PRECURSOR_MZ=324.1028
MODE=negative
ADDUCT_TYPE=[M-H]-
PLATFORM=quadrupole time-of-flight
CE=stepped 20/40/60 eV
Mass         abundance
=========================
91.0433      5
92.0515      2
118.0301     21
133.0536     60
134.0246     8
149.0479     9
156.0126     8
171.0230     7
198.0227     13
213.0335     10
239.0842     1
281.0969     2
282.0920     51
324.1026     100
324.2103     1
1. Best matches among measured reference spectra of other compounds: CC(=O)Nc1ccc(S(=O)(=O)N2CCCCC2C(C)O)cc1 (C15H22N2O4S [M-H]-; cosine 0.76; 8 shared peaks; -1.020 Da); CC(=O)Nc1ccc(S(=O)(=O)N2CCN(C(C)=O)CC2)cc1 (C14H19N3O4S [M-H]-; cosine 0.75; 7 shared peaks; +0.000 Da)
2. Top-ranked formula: C14H19N3O4S
3. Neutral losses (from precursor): C2H2O (ketene) to 282.0920
4. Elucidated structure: CC(=O)Nc1ccc(S(=O)(=O)N2CCC(C(N)=O)CC2)cc1
5. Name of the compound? 1-(4-acetamidobenzenesulfonyl)piperidine-4-carboxamide
